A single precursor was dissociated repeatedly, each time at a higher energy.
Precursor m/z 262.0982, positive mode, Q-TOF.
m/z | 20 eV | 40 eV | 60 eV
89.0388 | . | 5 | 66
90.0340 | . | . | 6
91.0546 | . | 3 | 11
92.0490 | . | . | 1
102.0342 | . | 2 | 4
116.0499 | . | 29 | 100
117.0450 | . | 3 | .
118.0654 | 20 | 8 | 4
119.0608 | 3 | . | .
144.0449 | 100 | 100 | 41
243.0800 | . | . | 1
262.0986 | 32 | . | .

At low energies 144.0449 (C9H6NO+) dominates the spectrum; 116.0499 (C8H6N+) does so at high energies.
Q: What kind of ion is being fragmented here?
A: [M+H]+
Q: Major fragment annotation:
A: 144.0449 C9H6NO+; 118.0654 C8H8N+; 116.0499 C8H6N+
Q: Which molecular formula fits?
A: C16H11N3O
Q: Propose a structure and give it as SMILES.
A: N#Cc1ccc(NC(=O)c2c[nH]c3ccccc23)cc1
